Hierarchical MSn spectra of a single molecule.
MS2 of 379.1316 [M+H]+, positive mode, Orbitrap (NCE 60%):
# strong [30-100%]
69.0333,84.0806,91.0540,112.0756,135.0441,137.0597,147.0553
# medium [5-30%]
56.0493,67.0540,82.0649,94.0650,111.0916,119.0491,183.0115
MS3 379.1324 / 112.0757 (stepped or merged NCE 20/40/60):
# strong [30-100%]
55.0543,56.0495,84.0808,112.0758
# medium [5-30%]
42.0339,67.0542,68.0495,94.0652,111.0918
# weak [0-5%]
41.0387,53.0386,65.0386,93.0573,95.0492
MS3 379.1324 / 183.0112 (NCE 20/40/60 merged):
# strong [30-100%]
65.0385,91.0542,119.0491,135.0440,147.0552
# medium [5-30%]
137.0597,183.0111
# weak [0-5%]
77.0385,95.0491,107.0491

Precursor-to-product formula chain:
C18H23N2O5S+, minus C12H13NO4S gives C6H10NO+
C18H23N2O5S+, minus C10H16N2O2 gives C8H7O3S+
Formula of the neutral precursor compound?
C18H22N2O5S
Please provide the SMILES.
O=C(NS(=O)(=O)c1ccc2c(c1)CCO2)C1CCN(C(=O)C2CC2)CC1
